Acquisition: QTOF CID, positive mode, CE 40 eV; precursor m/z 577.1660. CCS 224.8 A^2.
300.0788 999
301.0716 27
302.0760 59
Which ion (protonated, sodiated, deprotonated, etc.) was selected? [2M+Na]+. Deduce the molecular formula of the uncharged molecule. C13H15N3O2S.
